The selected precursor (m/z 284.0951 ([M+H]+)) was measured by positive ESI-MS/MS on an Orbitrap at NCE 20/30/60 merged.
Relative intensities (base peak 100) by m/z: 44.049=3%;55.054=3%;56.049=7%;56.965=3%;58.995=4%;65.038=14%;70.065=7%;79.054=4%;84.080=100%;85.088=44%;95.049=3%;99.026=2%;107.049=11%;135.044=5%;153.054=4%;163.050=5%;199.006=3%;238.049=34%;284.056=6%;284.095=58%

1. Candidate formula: C13H17NO4S
2. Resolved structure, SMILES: c1(C(=O)O)ccc(C)c(S(=O)(=O)N2CCCCC2)c1
